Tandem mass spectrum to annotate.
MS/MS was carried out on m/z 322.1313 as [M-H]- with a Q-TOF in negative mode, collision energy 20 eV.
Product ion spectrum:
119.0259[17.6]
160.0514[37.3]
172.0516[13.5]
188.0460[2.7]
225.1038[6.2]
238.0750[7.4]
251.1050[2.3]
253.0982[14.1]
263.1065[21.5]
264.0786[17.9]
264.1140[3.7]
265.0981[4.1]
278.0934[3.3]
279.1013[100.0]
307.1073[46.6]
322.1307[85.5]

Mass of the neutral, [M-H]- basis: 322.1313 + 1.0073 = 323.1386 Da
34 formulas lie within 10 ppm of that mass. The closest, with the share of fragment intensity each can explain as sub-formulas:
C10H22F4N3O2P 0.0 ppm, 78%
C9H19ClFN9O +0.2 ppm, 82%
C17H17N5O2 +1.1 ppm, 93%
C17H17N5O2 was retained as the molecular formula: +1.1 ppm, RDBE 12, best fragment agreement.
Product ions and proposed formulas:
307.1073 C16H13N5O2-, loss of a methyl radical (CH3)
172.0516 C9H6N3O-, loss of C8H10N2O
160.0514 C8H6N3O-, loss of C9H10N2O
The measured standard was N-[4-methoxy-3-(5-methyl-1H-1,2,3,4-tetrazol-1-yl)phenyl]-3-methylbenzamide (C17H17N5O2), SMILES COc1ccc(NC(=O)c2cccc(C)c2)cc1-n1nnnc1C.
